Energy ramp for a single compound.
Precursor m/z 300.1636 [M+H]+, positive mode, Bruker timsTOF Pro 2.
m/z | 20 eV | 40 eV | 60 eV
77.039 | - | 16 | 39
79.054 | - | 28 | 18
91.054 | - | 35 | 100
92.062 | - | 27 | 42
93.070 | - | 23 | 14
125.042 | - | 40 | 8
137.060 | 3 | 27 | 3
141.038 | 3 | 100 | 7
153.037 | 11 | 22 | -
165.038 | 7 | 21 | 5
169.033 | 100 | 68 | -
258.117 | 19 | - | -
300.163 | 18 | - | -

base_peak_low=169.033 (C8H9O2S+); base_peak_high=91.054 (C7H7+)
Formula	C15H25NO3S
Smiles	CCCOc1cc(C)c(C)cc1S(=O)(=O)N(CC)CC
